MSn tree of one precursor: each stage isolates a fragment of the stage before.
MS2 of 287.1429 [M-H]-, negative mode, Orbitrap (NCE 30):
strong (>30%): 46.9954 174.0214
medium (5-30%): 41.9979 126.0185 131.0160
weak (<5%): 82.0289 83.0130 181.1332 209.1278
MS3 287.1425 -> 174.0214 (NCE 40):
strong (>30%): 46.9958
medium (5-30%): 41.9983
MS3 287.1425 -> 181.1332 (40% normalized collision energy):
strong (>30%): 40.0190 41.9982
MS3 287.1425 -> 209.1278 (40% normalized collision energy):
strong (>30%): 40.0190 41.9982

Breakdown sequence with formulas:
C13H23N2O3S- -(C3H6O2S)-> C10H17N2O-
Question: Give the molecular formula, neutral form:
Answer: C13H24N2O3S
Question: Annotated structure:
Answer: C1(C)CC(C)CN(C(=O)NC(CCSC)C(=O)O)C1
